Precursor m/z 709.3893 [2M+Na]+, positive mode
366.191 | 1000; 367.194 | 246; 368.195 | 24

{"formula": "C18H25N5O2", "fragments": "366.191 C18H25N5NaO2+", "rdbe": "9", "instrument": "Bruker timsTOF Pro 2", "collision_energy": "20 eV", "ccs": "280.3"}
